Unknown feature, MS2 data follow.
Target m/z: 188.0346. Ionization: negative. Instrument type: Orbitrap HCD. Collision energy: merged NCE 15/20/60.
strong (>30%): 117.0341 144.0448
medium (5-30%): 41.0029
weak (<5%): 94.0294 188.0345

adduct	[M-H]-
formula	C10H7NO3
smiles	O=C(O)c1ocnc1-c1ccccc1
